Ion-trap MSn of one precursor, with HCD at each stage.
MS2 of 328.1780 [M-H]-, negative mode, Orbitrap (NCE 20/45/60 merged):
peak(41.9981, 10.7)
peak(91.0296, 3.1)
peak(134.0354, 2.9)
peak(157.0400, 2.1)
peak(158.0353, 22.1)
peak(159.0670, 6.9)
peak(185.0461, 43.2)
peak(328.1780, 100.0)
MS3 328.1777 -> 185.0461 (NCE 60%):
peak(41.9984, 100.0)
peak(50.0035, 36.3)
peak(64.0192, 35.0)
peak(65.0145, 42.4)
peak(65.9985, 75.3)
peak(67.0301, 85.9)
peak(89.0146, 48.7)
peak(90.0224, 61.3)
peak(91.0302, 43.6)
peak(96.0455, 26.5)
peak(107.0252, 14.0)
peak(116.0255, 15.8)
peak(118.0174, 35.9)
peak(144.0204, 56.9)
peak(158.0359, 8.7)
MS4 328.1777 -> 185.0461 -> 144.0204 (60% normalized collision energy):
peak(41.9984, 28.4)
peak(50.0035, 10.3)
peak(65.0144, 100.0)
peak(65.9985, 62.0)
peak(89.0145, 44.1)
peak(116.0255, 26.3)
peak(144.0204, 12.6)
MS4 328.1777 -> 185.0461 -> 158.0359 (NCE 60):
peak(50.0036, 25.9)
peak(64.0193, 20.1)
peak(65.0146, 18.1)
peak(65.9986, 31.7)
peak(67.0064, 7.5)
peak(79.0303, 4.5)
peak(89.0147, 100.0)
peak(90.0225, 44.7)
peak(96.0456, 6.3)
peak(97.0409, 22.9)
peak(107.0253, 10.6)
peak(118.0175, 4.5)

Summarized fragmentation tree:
C17H22N5O2- -(C8H17NO)-> C9H5N4O- -(C2H3N)-> C7H2N3O-
C17H22N5O2- -(C8H17NO)-> C9H5N4O- -(CHN)-> C8H4N3O-
What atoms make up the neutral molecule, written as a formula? C17H23N5O2. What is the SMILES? COCC1(C)CCN(C(=O)Nc2ccc(-n3cccn3)nc2)CC1. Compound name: 4-(methoxymethyl)-4-methyl-N-[6-(1H-pyrazol-1-yl)pyridin-3-yl]piperidine-1-carboxamide.
